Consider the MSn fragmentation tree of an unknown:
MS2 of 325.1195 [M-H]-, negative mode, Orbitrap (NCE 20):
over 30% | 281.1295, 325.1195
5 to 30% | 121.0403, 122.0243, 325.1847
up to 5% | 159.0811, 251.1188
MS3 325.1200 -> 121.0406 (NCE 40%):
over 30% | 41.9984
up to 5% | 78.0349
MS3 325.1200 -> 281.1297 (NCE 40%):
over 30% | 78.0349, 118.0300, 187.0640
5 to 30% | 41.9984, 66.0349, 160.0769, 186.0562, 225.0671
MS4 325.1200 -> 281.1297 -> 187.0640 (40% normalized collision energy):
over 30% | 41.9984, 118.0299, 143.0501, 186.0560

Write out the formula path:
C18H17N2O4- -(C12H12O3)-> C6H5N2O-
C18H17N2O4- -(CO2)-> C17H17N2O2- -(C6H8N)-> C11H9NO2-
FORMULA	C18H18N2O4
SMILES	COc1ccc(C(NC(=O)c2cc(C(=O)O)ccn2)C2CC2)cc1
